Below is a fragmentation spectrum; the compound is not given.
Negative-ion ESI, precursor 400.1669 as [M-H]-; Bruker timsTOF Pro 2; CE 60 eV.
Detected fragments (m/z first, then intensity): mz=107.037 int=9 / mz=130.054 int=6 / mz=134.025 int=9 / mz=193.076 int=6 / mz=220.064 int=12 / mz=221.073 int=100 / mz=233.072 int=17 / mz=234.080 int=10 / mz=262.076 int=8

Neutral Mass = 401.1739
Precursor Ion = C24H22N3O3-
Fragments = 234.080 C15H10N2O-, 233.072 C15H9N2O-, 221.073 C14H9N2O-, 220.064 C14H8N2O-, 107.037 C6H5NO-
Formula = C24H23N3O3
Rdbe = 15
Groups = amide, methoxy, benzene ring, imidazole
Smiles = COc1ccc(Cc2nc3ccccc3n2CC(=O)Nc2ccccc2OC)cc1
Name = N-(2-methoxyphenyl)-2-{2-[(4-methoxyphenyl)methyl]-1H-1,3-benzodiazol-1-yl}acetamide
